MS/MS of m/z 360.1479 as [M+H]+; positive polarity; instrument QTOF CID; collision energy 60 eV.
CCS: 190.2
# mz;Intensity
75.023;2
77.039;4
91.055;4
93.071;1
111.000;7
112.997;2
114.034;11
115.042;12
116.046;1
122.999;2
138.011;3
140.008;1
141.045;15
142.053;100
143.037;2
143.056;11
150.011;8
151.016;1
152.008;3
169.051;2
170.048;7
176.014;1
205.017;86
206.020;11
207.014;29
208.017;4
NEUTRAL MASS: 359.1401
PRECURSOR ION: C19H23ClN3O2+
FRAGMENTS: 205.017 C10H6ClN2O+, 142.053 C9H6N2+, 141.045 C9H5N2+, 115.042 C8H5N+, 114.034 C8H4N+, 111.000 C6H4Cl+, 91.055 C7H7+, 77.039 C6H5+
DIAGNOSTIC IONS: 77.039 = phenyl
FORMULA: C19H22ClN3O2
RDBE: 10
GROUPS: amide; benzene ring; pyrrolidine; pyrazole; aryl chloride
SMILES: CCOC1CC2(CCN(C(=O)c3ccn(-c4ccccc4Cl)n3)C2)C1
NAME: 6-[1-(2-chlorophenyl)-1H-pyrazole-3-carbonyl]-2-ethoxy-6-azaspiro[3.4]octane
